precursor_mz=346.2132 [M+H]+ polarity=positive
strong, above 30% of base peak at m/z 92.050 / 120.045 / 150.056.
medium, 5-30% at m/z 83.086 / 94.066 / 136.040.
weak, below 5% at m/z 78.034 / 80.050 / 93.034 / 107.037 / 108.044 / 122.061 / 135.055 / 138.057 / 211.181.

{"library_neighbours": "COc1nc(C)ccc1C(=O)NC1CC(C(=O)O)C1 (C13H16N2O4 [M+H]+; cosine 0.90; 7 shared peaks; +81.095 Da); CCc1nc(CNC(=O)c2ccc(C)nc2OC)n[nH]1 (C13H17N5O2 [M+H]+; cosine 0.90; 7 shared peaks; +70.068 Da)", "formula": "C19H27N3O3", "groups": "amide; methoxy; pyridine; piperazine", "name": "1-cyclohexanecarbonyl-4-(2-methoxy-6-methylpyridine-3-carbonyl)piperazine", "smiles": "COc1nc(C)ccc1C(=O)N1CCN(C(=O)C2CCCCC2)CC1", "instrument": "Bruker timsTOF Pro 2", "collision_energy": "60 eV", "ccs": "191.4"}
